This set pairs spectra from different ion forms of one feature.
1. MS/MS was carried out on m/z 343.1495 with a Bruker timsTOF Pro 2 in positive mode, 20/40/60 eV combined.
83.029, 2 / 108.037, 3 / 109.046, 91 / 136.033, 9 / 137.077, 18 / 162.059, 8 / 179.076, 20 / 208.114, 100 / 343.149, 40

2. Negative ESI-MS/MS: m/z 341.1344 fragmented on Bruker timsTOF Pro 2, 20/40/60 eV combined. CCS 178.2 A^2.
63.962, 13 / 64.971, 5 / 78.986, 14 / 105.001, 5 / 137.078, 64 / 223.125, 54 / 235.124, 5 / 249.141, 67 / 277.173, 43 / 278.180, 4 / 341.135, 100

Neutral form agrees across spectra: 342.1422 from 343.1495 as [M+H]+, 342.1417 from 341.1344 as [M-H]-.
Determine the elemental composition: C16H23FN2O3S. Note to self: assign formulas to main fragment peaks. from the [M-H]- precursor, 277.173 C16H22FN2O-, 249.141 C14H18FN2O-, 223.125 C12H16FN2O-, 137.078 C9H10F-, 78.986 CH3O2S-. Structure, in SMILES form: CCC(C(=O)NCCN1CCS(=O)(=O)CC1)c1ccc(F)cc1. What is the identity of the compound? N-[2-(1,1-dioxo-1lambda6-thiomorpholin-4-yl)ethyl]-2-(4-fluorophenyl)butanamide.
